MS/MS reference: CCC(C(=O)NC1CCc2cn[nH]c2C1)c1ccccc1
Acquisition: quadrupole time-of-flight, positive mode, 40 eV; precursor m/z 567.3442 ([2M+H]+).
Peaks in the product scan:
[121.0768, 0.38] (C7H9N2+); [138.1039, 0.12] (C7H12N3+); [164.1064, 0.02] (C10H14NO+); [284.1770, 1.00] (C17H22N3O+)
